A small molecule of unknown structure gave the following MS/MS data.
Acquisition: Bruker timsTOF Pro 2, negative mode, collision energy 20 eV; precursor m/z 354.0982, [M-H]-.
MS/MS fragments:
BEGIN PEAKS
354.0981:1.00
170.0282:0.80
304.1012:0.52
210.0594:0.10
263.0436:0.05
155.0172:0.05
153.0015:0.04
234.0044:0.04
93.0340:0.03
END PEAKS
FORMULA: C17H19F2NO3S
SMILES: c1cccc(OC(F)F)c1C(CC)NS(=O)(=O)Cc1ccccc1
